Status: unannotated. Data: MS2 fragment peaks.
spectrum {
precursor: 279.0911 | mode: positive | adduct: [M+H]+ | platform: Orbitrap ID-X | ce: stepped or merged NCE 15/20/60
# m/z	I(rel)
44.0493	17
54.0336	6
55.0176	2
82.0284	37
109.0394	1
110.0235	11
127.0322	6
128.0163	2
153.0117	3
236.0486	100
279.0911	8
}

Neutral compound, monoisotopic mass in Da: 278.0837. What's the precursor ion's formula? C12H15N4O2S+. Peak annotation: 236.0486 C10H10N3O2S+; 82.0284 C4H4NO+; 44.0493 C2H6N+. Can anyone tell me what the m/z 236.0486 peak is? C10H10N3O2S+. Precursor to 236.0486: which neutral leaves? C2H5N. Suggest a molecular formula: C12H14N4O2S. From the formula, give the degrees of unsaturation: 8. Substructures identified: amide, tertiary amine, thiazole. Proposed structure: Cc1cc(C(=O)Nc2nc3c(s2)CN(C)CC3)on1.
